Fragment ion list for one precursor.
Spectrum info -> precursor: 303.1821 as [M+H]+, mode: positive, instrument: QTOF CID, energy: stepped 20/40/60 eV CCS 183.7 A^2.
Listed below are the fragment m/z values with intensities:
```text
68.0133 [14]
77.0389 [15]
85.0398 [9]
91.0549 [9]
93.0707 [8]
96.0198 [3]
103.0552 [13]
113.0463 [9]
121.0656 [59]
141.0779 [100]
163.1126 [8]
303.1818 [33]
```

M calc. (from [M+H]+): 303.1821 - 1.0073 = 302.1748 Da
Candidates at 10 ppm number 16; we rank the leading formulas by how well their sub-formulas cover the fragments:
C9H22N10S -0.5 ppm, 100%
C16H22N4O2 +1.8 ppm, 100%
C13H23FN4O3 -2.0 ppm, 100%
C9H19FN10O +6.9 ppm, 100%
C14H27N2O3P -3.7 ppm, 95%
The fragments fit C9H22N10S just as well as C16H22N4O2, but the true formula is C16H22N4O2 (+1.8 ppm, RDBE 8).
Observed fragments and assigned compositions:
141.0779 C5H9N4O+, loss of C11H14O
121.0656 C8H9O+, loss of C8H14N4O
103.0552 C8H7+, loss of C8H16N4O2
77.0389 C6H5+, loss of C10H18N4O2; phenyl
68.0133 C3H2NO+, loss of C13H21N3O
Fragment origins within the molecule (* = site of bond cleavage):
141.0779 *NC(=O)c1cnnn1CC
103.0552 *c1ccc(C(*)C)cc1
77.0389 *c1ccc(*)cc1
68.0133 *C(=O)NC(*)C
Answer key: 1-ethyl-N-{1-[4-(propan-2-yloxy)phenyl]ethyl}-1H-1,2,3-triazole-5-carboxamide (C16H22N4O2); SMILES CCn1nncc1C(=O)NC(C)c1ccc(OC(C)C)cc1
